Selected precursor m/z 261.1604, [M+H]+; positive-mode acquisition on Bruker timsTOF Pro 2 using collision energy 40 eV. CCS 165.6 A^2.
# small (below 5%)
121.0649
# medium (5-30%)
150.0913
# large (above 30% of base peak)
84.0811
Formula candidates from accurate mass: C8H20N8S (-0.2 ppm), C15H20N2O2 (+2.5 ppm), C13H25O3P (-3.9 ppm), C10H20F4N2O (+7.5 ppm); 8 CHNOPSFCl formulas within 10 ppm. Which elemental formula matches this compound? C15H20N2O2. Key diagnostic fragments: 84.0811 = tetrahydropyridinium (piperidine type). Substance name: 2-[(2S)-piperidine-2-carbonyl]-1,2,3,4-tetrahydroisoquinolin-5-ol. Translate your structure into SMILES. O=C(C1CCCCN1)N1CCc2c(O)cccc2C1.
